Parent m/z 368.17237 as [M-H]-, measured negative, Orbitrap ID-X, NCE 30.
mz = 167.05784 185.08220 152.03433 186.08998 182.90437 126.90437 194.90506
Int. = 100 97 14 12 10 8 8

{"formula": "C19H23N5O3", "class": "Organoheterocyclic compounds > Diazanaphthalenes > Benzodiazines", "smiles": "COc1cc(NCc2ccc3nc(N)nc(N)c3c2C)cc(OC)c1OC", "name": "trimetrexate"}
